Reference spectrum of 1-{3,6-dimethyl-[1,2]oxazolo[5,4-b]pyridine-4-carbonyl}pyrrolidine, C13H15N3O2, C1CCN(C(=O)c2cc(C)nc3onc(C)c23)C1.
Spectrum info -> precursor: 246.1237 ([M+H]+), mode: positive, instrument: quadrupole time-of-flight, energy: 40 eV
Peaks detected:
177.0665:100[C9H9N2O2+] 108.0448:67 122.0603:46 94.0651:38 92.0499:31 149.0716:26[C8H9N2O+] 120.0451:22 80.0496:21[C5H6N+]
